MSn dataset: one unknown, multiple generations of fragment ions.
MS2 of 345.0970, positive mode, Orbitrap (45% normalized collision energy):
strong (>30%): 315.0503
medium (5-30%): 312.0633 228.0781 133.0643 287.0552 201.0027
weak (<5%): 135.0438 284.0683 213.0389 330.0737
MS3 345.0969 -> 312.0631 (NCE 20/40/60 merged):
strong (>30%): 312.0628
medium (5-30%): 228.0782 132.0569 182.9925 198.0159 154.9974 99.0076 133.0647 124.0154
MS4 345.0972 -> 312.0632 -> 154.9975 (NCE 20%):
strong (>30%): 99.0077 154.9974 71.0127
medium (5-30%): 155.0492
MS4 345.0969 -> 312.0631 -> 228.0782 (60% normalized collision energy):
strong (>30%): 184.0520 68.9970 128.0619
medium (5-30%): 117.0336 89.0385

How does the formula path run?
C18H17O7+ -(CH5O)-> C17H12O6+
1. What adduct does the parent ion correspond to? [M+H]+
2. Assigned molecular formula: C18H16O7
3. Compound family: O-methylated flavonoids
4. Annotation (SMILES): COc1ccc(-c2cc(=O)c3c(O)c(OC)c(O)c(OC)c3o2)cc1
5. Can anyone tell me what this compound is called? Nevadensin
6. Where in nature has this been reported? Mentha x piperita, Limnophila geoffrayi, Ocimum americanum, Helianthus annuus, among others
